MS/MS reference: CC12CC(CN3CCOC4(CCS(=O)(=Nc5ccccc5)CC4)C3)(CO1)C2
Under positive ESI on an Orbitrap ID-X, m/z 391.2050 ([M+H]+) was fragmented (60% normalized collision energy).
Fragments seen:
(43.0177, 356) <C2H3O+> / (55.0540, 102) <C4H7+> / (65.0383, 372) <C5H5+> / (67.0539, 73) <C5H7+> / (79.0539, 86) <C6H7+>
(81.0696, 129) <C6H9+> / (92.0491, 1000) <C6H6N+> / (93.0695, 111) <C7H9+> / (95.0488, 133) <C6H7O+> / (108.0441, 72) <C6H6NO+>
(111.0801, 311) <C7H11O+> / (282.1529, 109) <C15H24NO2S+>
